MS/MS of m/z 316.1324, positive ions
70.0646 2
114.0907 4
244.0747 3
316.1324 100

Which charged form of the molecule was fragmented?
[M+H]+
What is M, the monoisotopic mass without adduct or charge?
315.1253
Candidate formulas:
C13H21N3O4S (-0.5 ppm), C12H23ClFNO5 (+0.8 ppm), C16H17F4NO (+1.6 ppm), C14H14FN7O (+2.3 ppm); 21 CHNOPSFCl formulas within 5 ppm
Formula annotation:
C13H21N3O4S
Exercise: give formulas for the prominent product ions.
114.0907 C6H12NO+
Compound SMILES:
Cc1noc(C)c1S(=O)(=O)NC1CN(C2CCOCC2)C1
Instrument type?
Orbitrap ID-X
CE:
NCE 20%
